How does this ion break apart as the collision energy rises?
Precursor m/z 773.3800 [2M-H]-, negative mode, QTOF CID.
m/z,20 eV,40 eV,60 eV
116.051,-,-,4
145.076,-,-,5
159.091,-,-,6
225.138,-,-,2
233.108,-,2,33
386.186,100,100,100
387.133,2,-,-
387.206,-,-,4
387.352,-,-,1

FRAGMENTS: 386.186 C24H24N3O2-, 233.108 C16H13N2-
FORMULA: C24H25N3O2
SMILES: Cc1ccc(-c2nn(-c3ccccc3)cc2CNC2CC3(C2)CC3C(=O)O)cc1
NAME: 5-({[3-(4-methylphenyl)-1-phenyl-1H-pyrazol-4-yl]methyl}amino)spiro[2.3]hexane-1-carboxylic acid
